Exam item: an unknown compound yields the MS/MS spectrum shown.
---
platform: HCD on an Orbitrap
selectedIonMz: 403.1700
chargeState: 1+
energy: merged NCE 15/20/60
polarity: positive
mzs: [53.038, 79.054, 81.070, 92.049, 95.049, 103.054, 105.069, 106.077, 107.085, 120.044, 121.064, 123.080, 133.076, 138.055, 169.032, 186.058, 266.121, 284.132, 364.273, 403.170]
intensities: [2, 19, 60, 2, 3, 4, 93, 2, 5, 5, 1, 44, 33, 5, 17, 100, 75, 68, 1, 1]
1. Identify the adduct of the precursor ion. [M+H]+
2. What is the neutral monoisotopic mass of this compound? 402.1613
3. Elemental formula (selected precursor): C21H27N2O4S+
4. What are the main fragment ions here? 266.121 C14H20NO2S+, 186.058 C8H12NO2S+, 105.069 C8H9+
5. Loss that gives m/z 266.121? C7H7NO2
6. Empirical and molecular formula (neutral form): C21H26N2O4S
7. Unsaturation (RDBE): 10
8. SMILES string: Cc1ccc(C)c(S(=O)(=O)NC2CCCC(OC(=O)Nc3ccccc3)C2)c1
